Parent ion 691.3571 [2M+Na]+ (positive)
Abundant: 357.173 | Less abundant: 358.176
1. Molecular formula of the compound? C17H26N4OS
2. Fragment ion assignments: 357.173 C17H26N4NaOS+
3. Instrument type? Bruker timsTOF Pro 2
4. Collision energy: 20 eV
5. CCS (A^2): 257.9
